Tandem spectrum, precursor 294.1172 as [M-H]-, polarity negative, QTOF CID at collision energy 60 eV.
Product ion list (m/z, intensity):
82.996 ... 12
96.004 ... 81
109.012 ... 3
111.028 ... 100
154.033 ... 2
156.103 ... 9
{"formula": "C15H21NO3S", "smiles": "O=C(CCc1ccsc1)NC1CCCCCC1C(=O)O"}
